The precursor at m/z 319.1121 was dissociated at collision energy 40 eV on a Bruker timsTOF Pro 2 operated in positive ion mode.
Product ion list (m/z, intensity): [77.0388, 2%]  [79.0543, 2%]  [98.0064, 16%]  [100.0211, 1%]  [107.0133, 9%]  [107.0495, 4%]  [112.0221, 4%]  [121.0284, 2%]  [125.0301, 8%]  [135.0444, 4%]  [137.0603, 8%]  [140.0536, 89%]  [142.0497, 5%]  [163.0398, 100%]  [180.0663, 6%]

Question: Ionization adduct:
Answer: [M+H]+
Question: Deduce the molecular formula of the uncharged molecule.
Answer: C16H18N2O3S
Question: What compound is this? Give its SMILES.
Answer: CCC(C)(NC(=O)c1cccc2c1OCCO2)c1nccs1
